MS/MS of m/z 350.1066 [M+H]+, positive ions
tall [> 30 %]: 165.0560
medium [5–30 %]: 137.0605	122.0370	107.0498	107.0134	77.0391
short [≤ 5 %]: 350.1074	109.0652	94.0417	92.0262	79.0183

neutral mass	349.0984
candidate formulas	C10H25ClN3O4PS (+0.4 ppm), C18H21ClNO2P (-1.5 ppm), C17H19NO5S (+2.7 ppm), C14H15N5O6 (-8.3 ppm); 83 CHNOPSFCl formulas within 10 ppm
formula	C17H19NO5S
precursor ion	C17H20NO5S+
fragments	165.0560 C9H9O3+, 137.0605 C8H9O2+, 122.0370 C7H6O2+
diagnostic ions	77.0391 = phenyl
rdbe	9
groups	amide; sulfone; methoxy; benzene ring
name	N-[2-(benzenesulfonyl)ethyl]-3,5-dimethoxybenzamide
smiles	COc1cc(OC)cc(C(=O)NCCS(=O)(=O)c2ccccc2)c1
instrument	Bruker timsTOF Pro 2
collision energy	20/40/60 eV combined
ccs	183.3
